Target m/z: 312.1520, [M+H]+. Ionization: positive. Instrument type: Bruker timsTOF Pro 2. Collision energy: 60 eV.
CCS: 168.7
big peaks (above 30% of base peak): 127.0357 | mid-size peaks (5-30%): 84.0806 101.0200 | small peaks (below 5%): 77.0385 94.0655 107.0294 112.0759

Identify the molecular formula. C15H19F2N3O2
Canonical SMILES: CNC(=O)N1CCC(C(=O)NCc2ccc(F)cc2F)CC1
